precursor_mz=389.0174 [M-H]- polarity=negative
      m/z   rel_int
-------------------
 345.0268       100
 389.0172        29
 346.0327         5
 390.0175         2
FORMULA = C14H19BrN2O4S
FRAGMENTS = 345.0268 C13H18BrN2O2S-
SMILES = O=C(O)c1ccc(S(=O)(=O)NCCN2CCCCC2)c(Br)c1
INSTRUMENT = Bruker timsTOF Pro 2
COLLISION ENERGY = 20 eV
CCS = 180.4
